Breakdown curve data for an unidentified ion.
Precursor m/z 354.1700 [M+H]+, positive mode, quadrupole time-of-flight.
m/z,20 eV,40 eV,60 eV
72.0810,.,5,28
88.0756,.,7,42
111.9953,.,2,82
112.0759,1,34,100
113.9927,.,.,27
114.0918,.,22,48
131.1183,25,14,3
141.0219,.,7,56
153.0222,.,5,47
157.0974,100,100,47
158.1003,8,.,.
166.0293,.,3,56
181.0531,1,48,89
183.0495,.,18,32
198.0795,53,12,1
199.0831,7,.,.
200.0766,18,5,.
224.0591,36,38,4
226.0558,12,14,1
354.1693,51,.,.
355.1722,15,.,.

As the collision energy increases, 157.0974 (C7H13N2O2+) gives way to 112.0759 (C6H10NO+) as the dominant ion.
{"fragments": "224.0591 C10H11ClN3O+; 198.0795 C9H13ClN3+; 181.0531 C9H10ClN2+; 157.0974 C7H13N2O2+; 153.0222 C7H6ClN2+; 141.0219 C6H6ClN2+; 131.1183 C6H15N2O+; 114.0918 C6H12NO+", "formula": "C16H24ClN5O2", "smiles": "CN1CCOC(CNC(=O)NC2CCN(c3ncccc3Cl)C2)C1"}
